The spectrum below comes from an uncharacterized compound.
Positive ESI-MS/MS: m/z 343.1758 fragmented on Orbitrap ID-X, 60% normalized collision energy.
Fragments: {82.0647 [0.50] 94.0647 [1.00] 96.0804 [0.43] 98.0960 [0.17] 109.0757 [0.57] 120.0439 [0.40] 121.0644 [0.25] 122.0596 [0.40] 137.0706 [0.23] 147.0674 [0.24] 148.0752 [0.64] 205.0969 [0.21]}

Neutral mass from [M+H]+: 343.1758 - 1.0073 = 342.1685 Da.
Mass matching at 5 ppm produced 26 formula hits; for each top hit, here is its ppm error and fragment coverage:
C13H23ClN8O +0.6 ppm, 100%
C12H23N8O2P +1.1 ppm, 100%
C18H22N4O3 -1.9 ppm, 100%
C11H19FN10O2 +2.6 ppm, 100%
Coverage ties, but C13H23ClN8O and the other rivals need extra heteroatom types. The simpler C18H22N4O3 is right (-1.9 ppm; RDBE 10).
Interpretation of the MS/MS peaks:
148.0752 C9H10NO+, loss of C9H13N3O2
109.0757 C6H9N2+, loss of C12H14N2O3
96.0804 C6H10N+, loss of C12H13N3O3
94.0647 C6H8N+, loss of C12H15N3O3
82.0647 C5H8N+, loss of C13H15N3O3
Parts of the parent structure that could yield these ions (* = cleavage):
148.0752 *N=C(CC)c1ccc(O*)cc1
96.0804 *Cc1cccn1C
94.0647 *Cc1cccn1C
82.0647 *c1cccn1C
Confirmed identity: 2-(4-{N-[(1-methyl-1H-pyrrol-2-yl)acetyl]propanehydrazonoyl}phenoxy)acetamide, C18H22N4O3, CCC(=NNC(=O)Cc1cccn1C)c1ccc(OCC(N)=O)cc1
